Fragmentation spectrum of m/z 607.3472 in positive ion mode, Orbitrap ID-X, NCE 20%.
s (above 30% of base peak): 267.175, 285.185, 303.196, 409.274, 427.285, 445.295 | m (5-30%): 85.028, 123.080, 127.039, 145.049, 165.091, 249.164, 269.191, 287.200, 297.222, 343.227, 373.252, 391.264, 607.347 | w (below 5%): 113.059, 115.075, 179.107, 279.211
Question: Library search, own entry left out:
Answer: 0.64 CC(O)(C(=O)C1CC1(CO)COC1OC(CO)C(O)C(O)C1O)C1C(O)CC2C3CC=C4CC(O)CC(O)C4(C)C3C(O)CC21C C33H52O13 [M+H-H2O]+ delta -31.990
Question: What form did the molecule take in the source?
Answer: [M+H]+
Question: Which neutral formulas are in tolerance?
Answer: C27H51FN6O4S2 (+0.3 ppm), C33H50O10 (-0.8 ppm), C23H56ClN8O2PS2 (+0.9 ppm), C21H52FN10O3PS2 (+2.0 ppm), C32H48F2N4O3S (-2.6 ppm); 182 CHNOPSFCl formulas within 5 ppm
Question: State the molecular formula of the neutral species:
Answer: C33H50O10
Question: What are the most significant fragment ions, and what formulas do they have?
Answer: 445.295 C27H41O5+, 409.274 C27H37O3+, 303.196 C19H27O3+, 285.185 C19H25O2+, 267.175 C19H23O+
Question: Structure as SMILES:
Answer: O(CC(=C)CCC1=C(C)C2C(CC3C4CC=C5CC(O)CC(O)C5(C)C4C(O)CC32C)O1)C1OC(CO)C(O)C(O)C1O
Question: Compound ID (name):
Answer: (1beta,3beta,9xi,11alpha,14xi)-1,3,11-Trihydroxyfurosta-5,20(22),25-trien-27-yl beta-D-glucopyranoside
Question: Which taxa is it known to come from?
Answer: Helleborus orientalis
